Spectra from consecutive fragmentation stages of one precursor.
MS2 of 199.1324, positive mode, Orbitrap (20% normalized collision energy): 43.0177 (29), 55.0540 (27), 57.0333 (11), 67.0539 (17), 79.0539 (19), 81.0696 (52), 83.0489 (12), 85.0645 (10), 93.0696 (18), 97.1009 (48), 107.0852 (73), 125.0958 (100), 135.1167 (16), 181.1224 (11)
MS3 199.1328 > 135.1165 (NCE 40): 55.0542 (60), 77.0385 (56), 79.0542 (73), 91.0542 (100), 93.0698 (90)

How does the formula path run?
C11H19O3+ -(CH4O3)-> C10H15+
{"adduct": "[M+H-H2O]+", "formula": "C11H20O4", "smiles": "C1CC(C(C)C(=O)O)OC1CC(O)CC", "name": "Homononactinic acid"}
